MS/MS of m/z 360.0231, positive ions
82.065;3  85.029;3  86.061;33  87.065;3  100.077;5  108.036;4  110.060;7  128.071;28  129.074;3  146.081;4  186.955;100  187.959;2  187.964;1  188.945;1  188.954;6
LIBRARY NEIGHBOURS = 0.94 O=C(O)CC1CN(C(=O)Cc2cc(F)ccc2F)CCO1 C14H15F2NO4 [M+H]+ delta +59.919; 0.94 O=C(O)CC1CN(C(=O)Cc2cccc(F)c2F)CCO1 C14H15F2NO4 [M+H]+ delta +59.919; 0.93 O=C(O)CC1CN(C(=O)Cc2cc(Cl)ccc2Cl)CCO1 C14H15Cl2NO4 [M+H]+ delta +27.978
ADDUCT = [M+H]+
NEUTRAL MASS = 359.0168
FORMULA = C14H15BrFNO4
PRECURSOR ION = C14H16BrFNO4+
FRAGMENTS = 186.955 C7H5BrF+, 128.071 C6H10NO2+, 86.061 C4H8NO+
SMILES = Brc1cc(CC(=O)N2CCOC(CC(=O)O)C2)ccc1F
INSTRUMENT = Bruker timsTOF Pro 2
COLLISION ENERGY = 40 eV
CCS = 172.8
